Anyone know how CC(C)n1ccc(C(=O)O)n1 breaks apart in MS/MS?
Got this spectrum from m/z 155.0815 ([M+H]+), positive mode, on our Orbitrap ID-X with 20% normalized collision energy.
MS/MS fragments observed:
mz: 155.081,137.071,113.034,109.076,95.024,43.054,41.038
Rel. Int.: 1000,800,159,34,722,48,27
assignment: C7H11N2O2+,C7H9N2O+,C4H5N2O2+,C6H9N2+,C4H3N2O+,C3H7+,C3H5+
